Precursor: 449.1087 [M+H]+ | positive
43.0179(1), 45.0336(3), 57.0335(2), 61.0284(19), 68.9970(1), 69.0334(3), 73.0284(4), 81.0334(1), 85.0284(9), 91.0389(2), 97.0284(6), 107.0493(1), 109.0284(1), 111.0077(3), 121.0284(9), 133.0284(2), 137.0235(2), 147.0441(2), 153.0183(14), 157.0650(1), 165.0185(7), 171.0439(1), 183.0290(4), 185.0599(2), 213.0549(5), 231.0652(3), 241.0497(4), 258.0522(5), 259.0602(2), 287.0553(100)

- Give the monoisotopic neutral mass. 448.1006
- Candidate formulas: C22H24O6S2 (0.0 ppm), C17H22ClF5N2O2S (+0.8 ppm), C15H25Cl2F2N4O3P (+1.1 ppm), C24H23Cl2FO3 (+1.3 ppm), C21H20O11 (+1.9 ppm); 172 CHNOPSFCl formulas within 5 ppm
- Formula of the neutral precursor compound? C21H20O11
- Main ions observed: 287.0553 C15H11O6+, 153.0183 C7H5O4+, 61.0284 C2H5O2+
- Losses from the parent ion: C6H10O5 (an anhydrohexose) to 287.0553
- Metabolite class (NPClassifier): Shikimates and Phenylpropanoids / Flavonoids / Flavonols
- Structure, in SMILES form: O=c1c(OC2OC(CO)C(O)C(O)C2O)c(-c2ccc(O)cc2)oc2cc(O)cc(O)c12
- Which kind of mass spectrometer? Orbitrap ID-X
- Energy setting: NCE 60%
